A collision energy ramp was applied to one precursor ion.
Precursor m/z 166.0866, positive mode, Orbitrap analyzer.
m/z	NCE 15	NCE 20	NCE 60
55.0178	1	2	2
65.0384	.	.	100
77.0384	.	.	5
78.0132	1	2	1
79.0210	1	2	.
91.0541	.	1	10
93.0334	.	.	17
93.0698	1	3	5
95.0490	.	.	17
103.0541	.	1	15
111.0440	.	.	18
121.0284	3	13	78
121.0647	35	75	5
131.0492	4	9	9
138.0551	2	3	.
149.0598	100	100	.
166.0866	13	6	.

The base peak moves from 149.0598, C9H9O2+, at the lowest energy to 65.0384, C5H5+, at the highest.
ADDUCT: [M+H]+
FRAGMENTS: 149.0598 C9H9O2+, 121.0647 C8H9O+, 121.0284 C7H5O2+, 103.0541 C8H7+, 95.0490 C6H7O+, 93.0334 C6H5O+, 65.0384 C5H5+
FORMULA: C9H11NO2
CLASS: Benzene and substituted derivatives / Benzoic acids and derivatives
NAME: 2-ETHOXYBENZAMIDE
SMILES: CCOc1ccccc1C(N)=O
